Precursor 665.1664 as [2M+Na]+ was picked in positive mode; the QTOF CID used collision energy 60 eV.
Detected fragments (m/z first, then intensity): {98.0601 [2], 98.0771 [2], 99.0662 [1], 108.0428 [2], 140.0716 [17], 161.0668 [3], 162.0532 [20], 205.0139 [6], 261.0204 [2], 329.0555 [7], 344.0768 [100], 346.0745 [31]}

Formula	C15H16ClN3O3
Smiles	COc1c(Cl)cccc1-c1noc(CCN2CCCC2=O)n1
